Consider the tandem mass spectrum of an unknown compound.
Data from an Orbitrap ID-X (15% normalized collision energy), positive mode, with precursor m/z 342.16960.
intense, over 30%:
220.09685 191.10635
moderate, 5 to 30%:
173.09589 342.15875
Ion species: [M+H]+. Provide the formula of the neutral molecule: C20H23NO4. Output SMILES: COC(=O)c1cccc(NC(=O)CCCOc2ccc(C)cc2C)c1.
